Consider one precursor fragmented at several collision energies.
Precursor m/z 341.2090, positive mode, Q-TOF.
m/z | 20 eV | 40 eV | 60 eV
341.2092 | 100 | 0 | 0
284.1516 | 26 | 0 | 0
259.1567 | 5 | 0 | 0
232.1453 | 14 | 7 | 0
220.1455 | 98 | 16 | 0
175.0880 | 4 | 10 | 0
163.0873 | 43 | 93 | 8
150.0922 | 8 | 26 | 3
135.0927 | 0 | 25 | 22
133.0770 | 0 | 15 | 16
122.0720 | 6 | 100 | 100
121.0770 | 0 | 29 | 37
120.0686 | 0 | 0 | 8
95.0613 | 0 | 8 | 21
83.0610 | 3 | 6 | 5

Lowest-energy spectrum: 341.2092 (C18H25N6O+) on top. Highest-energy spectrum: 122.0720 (C6H8N3+) on top.
{"adduct": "[M+H]+", "formula": "C18H24N6O", "smiles": "Cc1cc(NCC2CCC(=O)N(C3CC3)C2c2nccn2C)ncn1", "name": "(5R,6S)-1-cyclopropyl-6-(1-methyl-1H-imidazol-2-yl)-5-{[(6-methylpyrimidin-4-yl)amino]methyl}piperidin-2-one"}
